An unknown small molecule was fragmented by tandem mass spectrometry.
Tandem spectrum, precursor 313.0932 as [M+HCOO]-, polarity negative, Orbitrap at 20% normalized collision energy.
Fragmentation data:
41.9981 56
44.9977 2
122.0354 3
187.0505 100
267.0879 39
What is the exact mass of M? 268.0960. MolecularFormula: C14H12N4O2. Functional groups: amide; benzene ring; imidazole. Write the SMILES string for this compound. O=C(NCc1cnc[nH]1)c1cc(-c2ccccc2)no1.
